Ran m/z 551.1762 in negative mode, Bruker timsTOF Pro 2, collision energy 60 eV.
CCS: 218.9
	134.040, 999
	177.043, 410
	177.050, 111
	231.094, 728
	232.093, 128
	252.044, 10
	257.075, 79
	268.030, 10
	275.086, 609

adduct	[2M-H]-
formula	C14H13FN2O3
precursor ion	C28H25F2N4O6-
fragments	231.094 C13H12FN2O-; 134.040 C8H5FN-
smiles	C(=O)(O)C1CCN(C(=O)c2cc3cc(F)ccc3[nH]2)C1
name	1-(5-fluoro-1H-indole-2-carbonyl)pyrrolidine-3-carboxylic acid
